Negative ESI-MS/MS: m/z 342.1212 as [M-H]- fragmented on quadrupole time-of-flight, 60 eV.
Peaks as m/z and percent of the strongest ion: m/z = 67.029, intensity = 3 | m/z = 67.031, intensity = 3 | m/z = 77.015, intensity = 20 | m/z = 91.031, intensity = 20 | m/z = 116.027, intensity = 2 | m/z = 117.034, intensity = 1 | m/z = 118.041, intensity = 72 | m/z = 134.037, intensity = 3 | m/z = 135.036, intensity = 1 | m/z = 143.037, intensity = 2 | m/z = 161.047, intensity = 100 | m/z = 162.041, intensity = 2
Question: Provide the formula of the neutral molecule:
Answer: C16H17N5O4
Question: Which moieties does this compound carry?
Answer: carboxylic acid, amide, pyrrolidine, pyrazole, pyrimidine
Question: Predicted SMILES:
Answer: NC(=O)c1cnn2c(C(=O)N3CC4CCCC4(C(=O)O)C3)ccnc12
